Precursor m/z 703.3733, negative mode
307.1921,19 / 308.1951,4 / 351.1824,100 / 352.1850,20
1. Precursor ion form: [2M-H]-
2. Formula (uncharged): C20H24N4O2
3. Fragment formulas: 351.1824 C20H23N4O2-
4. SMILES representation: c1(C(=O)O)cccc(CN2CC(c3nc(C4CC4)n[nH]3)C(C3CC3)C2)c1
5. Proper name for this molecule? 3-{[(3R,4R)-3-cyclopropyl-4-(3-cyclopropyl-1H-1,2,4-triazol-5-yl)pyrrolidin-1-yl]methyl}benzoic acid
6. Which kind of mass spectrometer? Bruker timsTOF Pro 2
7. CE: 20/40/60 eV combined
8. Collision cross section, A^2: 274.4
